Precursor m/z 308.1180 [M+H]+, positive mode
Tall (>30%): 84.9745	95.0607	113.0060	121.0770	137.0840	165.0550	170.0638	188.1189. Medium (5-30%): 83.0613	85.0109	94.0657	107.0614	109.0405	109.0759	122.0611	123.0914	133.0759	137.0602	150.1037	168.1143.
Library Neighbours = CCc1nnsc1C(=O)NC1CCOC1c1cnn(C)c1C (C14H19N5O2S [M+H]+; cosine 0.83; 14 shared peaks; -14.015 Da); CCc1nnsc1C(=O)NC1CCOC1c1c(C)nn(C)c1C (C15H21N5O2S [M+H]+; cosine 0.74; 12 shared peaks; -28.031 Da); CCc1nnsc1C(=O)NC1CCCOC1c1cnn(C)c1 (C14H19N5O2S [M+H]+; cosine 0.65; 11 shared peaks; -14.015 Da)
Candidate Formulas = C13H17N5O2S (+1.4 ppm), C8H12F3N9O (-3.1 ppm), C9H19F2NO8 (+9.3 ppm); 40 CHNOPSFCl formulas within 10 ppm
Formula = C13H17N5O2S
Precursor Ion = C13H18N5O2S+
Fragments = 133.0759 C8H9N2+; 123.0914 C7H11N2+; 122.0611 C7H8NO+; 121.0770 C7H9N2+; 95.0607 C5H7N2+
Rdbe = 8
Smiles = CCc1nnsc1C(=O)NC1CCOC1c1cnn(C)c1
Instrument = Bruker timsTOF Pro 2
Collision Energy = 40 eV
Ccs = 178.0
